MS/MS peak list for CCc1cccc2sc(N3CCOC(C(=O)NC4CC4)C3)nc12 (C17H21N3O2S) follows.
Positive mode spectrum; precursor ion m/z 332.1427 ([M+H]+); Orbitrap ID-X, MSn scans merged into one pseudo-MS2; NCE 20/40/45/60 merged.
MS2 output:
m/z       Height    assignment
131.0728  24
136.0214  43        C7H6NS+
136.0868  108
148.0214  35        C8H6NS+
148.0868  33
149.0292  45        C8H7NS+
162.0370  30        C9H8NS+
163.0323  31        C8H7N2S+
164.0527  68        C9H10NS+
176.0402  48        C9H8N2S+
189.0480  45        C10H9N2S+
190.1338  150
191.0636  262       C10H11N2S+
203.0637  43        C11H11N2S+
205.0793  232       C11H13N2S+
219.0586  145       C11H11N2OS+
219.0950  33        C12H15N2S+
247.0898  1000      C13H15N2OS+
275.0850  36        C14H15N2O2S+
332.1429  799       C17H22N3O2S+
